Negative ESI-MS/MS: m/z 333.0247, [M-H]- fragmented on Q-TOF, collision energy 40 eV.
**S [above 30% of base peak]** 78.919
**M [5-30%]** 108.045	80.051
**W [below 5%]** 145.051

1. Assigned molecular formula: C15H15BrN2O2
2. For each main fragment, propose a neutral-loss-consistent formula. 108.045 C6H6NO-; 80.051 C5H6N-; 78.919 Br-
3. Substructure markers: 78.919 = bromide
4. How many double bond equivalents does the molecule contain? 9
5. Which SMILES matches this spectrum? Cc1cccc(CNC(=O)c2ccn(C)c(=O)c2)c1Br
6. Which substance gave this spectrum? N-[(2-bromo-3-methylphenyl)methyl]-1-methyl-2-oxo-1,2-dihydropyridine-4-carboxamide
